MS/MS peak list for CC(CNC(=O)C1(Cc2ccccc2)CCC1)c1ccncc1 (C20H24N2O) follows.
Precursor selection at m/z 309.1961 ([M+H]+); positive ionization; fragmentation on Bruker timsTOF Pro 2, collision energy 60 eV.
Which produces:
ProductMz Rel. Int. Ion
80.050    6         C5H6N+
91.054    12        C7H7+
92.050    4         C6H6N+
93.057    5         C6H7N+
104.050   6         C7H6N+
105.057   7         C7H7N+
118.065   8         C8H8N+
120.081   100       C8H10N+
